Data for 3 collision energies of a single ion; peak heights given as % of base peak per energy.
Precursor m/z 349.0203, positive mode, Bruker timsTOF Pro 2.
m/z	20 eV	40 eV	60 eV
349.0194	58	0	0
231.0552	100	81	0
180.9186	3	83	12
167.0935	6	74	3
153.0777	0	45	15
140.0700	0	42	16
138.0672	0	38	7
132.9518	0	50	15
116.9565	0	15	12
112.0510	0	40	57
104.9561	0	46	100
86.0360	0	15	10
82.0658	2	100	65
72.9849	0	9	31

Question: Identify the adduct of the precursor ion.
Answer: [M+H]+
Question: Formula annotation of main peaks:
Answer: 231.0552 C7H11N4O3S+, 180.9186 C4H2ClO2S2+, 167.0935 C7H11N4O+, 153.0777 C6H9N4O+, 116.9565 C4H2ClS+, 112.0510 C4H6N3O+, 86.0360 C2H4N3O+, 82.0658 C5H8N+
Question: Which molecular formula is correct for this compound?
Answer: C11H13ClN4O3S2
Question: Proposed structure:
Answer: O=c1nc(C2CCN(S(=O)(=O)c3ccc(Cl)s3)CC2)[nH][nH]1
